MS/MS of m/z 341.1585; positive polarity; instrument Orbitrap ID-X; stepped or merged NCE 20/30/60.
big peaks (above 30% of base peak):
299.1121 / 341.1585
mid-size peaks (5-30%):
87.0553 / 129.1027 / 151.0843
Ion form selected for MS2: [M+Na]+
List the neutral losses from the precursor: C3H6 (propene) to 299.1121
What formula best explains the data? C16H22N4O3
Enter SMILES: n1c(-c2ccc(OCC)cc2)noc1CN(CC(N)=O)C(C)C
